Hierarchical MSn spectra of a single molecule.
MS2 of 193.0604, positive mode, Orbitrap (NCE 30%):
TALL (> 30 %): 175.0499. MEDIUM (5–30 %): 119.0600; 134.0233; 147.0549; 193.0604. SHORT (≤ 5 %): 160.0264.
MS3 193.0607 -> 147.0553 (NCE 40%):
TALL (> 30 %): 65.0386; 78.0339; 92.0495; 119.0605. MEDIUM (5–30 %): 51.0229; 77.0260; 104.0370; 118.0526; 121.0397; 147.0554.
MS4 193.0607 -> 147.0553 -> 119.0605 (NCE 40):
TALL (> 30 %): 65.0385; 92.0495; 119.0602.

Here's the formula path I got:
C9H9N2O3+ -(CH2O2)-> C8H7N2O+ -(CO)-> C7H7N2+
Adduct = [M+H]+
Formula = C9H8N2O3
Smiles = Cn1cc(-c2ccoc2C(=O)O)cn1
